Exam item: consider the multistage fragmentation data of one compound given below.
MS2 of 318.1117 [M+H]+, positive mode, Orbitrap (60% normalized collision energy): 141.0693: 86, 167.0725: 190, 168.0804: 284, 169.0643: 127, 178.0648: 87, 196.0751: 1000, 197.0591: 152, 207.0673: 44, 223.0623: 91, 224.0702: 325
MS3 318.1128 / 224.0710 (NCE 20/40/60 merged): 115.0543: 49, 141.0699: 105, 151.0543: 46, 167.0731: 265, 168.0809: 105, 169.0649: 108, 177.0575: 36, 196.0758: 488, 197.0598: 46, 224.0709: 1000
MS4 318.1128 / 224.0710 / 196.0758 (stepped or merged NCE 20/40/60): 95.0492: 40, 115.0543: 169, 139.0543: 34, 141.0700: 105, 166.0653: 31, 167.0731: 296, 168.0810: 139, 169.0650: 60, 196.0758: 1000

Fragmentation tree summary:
C20H16NO3+, minus C6H6O gives C14H10NO2+, minus CO gives C13H10NO+
Q: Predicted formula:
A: C20H15NO3
Q: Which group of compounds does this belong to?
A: Indolines
Q: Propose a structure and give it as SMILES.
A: O=C1Nc2ccccc2C1(c1ccc(O)cc1)c1ccc(O)cc1
Q: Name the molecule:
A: Oxyphenisatin
